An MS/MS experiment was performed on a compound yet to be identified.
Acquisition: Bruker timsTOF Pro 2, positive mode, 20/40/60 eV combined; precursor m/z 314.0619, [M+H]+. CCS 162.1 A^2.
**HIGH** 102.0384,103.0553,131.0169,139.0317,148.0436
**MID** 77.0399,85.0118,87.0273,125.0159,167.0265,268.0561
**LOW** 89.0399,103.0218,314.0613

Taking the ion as [M+H]+, the neutral mass is 314.0619 - 1.0073 = 313.0546 Da.
Exam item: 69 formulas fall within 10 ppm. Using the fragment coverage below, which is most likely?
C13H8FN7S +0.1 ppm, 100%
C14H16ClNO3S +2.2 ppm, 100%
C13H16NO4PS +2.7 ppm, 100%
C10H9F2N7OS -3.6 ppm, 100%
C12H12FN3O4S +4.4 ppm, 100%
The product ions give C14H16ClNO3S and C13H8FN7S the same support; formula: C14H16ClNO3S (+2.2 ppm, RDBE 7).
Fragment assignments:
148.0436 C5H10NO2S+, loss of C9H7ClO
139.0317 C8H8Cl+, loss of C6H9NO3S
131.0169 C5H7O2S+, loss of C9H10ClNO
103.0553 C8H7+, loss of C6H10ClNO3S
102.0384 C4H8NS+, loss of C10H9ClO3
Each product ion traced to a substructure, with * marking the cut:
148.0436 *NC1(C(=O)O)CCSC1
139.0317 *CCc1ccccc1Cl
131.0169 *C1(C(=O)O)CCSC1
103.0553 *CCc1ccccc1*
Verdict: O=C(CCc1ccccc1Cl)NC1(C(=O)O)CCSC1 (formula C14H16ClNO3S).
